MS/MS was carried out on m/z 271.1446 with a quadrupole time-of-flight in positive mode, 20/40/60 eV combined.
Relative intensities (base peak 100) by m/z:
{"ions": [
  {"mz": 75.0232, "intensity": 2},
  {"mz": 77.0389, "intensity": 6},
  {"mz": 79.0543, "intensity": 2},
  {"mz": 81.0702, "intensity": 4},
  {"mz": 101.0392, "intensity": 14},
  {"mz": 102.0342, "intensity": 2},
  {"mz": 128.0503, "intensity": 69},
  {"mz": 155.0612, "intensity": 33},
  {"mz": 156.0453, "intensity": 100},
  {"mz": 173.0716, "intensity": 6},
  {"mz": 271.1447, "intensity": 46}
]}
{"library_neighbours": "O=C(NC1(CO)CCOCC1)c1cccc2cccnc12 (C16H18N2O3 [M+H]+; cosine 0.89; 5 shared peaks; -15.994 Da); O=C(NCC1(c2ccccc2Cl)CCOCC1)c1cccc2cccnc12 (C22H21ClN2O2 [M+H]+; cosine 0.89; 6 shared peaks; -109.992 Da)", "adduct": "[M+H]+", "candidate_formulas": "C16H18N2O2 (+1.8 ppm), C10H20F2N2O4 (-6.6 ppm), C9H15FN8O (+7.5 ppm); 20 CHNOPSFCl formulas within 10 ppm", "formula": "C16H18N2O2", "fragments": "173.0716 C10H9N2O+; 156.0453 C10H6NO+; 155.0612 C10H7N2+; 128.0503 C9H6N+; 77.0389 C6H5+", "smiles": "O=C(NC1CCC(O)CC1)c1cccc2cccnc12"}
